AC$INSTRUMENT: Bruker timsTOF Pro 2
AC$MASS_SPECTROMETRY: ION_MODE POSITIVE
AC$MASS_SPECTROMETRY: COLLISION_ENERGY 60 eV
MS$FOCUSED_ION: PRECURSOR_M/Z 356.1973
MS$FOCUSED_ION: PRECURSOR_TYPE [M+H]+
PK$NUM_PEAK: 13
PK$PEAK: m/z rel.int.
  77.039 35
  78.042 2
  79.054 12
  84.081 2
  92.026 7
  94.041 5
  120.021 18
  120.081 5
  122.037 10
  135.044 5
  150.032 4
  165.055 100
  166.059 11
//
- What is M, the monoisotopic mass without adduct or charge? 355.1896
- Annotated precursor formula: C20H26N3O3+
- Peak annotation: 165.055 C9H9O3+, 135.044 C8H7O2+, 120.081 C8H10N+, 79.054 C6H7+, 77.039 C6H5+
- State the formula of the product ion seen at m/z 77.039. C6H5+
- Which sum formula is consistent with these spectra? C20H25N3O3
- Which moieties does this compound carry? methoxy; secondary amine; tertiary amine; benzene ring; pyridine; pyrrolidine
- In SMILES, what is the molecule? COc1cc(CNCC2CCN(C)C2c2cccnc2)cc2c1OCO2
